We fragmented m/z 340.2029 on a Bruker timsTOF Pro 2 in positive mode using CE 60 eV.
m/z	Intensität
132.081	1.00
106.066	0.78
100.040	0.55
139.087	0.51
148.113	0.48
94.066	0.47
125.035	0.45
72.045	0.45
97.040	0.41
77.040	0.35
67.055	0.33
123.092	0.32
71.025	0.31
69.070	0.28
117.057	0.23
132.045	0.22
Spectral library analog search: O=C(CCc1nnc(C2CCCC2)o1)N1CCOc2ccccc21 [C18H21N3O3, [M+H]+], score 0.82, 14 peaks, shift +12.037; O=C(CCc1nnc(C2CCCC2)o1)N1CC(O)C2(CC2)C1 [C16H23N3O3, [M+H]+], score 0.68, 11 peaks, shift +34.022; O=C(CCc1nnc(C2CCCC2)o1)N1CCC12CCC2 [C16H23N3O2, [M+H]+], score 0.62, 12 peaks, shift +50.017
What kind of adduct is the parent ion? [M+H]+
Neutral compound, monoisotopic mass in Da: 339.1947
Possible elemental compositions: C20H25N3O2 (+2.8 ppm), C14H27F2N3O4 (-3.9 ppm), C17H29N3O2S (-7.1 ppm); 29 CHNOPSFCl formulas within 10 ppm
Identify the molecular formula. C20H25N3O2
Which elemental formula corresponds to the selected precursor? C20H26N3O2+
Suggested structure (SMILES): c1(CCC(=O)N2CC(C)(C)c3ccccc32)nnc(C2CCCC2)o1
Identify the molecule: 3-(5-cyclopentyl-1,3,4-oxadiazol-2-yl)-1-(3,3-dimethyl-2,3-dihydro-1H-indol-1-yl)propan-1-one
